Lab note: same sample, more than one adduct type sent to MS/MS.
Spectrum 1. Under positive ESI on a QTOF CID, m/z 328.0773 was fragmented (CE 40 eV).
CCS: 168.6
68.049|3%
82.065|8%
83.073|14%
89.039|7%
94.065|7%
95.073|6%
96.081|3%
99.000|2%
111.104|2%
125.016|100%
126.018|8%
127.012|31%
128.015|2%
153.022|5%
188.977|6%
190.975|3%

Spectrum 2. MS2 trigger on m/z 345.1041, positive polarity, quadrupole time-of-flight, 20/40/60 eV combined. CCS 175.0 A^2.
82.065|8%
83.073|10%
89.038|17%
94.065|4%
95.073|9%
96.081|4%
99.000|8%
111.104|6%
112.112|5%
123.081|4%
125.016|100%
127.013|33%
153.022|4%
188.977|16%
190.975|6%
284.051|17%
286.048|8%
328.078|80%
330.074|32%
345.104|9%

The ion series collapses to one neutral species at 344.0966 from 328.0773 as [M+H-NH3]+; 344.0968 from 345.1041 as [M+H]+.
FORMULA: C15H21ClN2O3S
FRAGMENTS: from the [M+H]+ precursor, 328.078 C15H19ClNO3S+, 284.051 C13H15ClNO2S+, 188.977 C7H6ClO2S+, 125.016 C7H6Cl+, 89.038 C7H5+
SMILES: Cc1cc(Cl)ccc1S(=O)(=O)N1CCCC(CC(N)=O)CC1
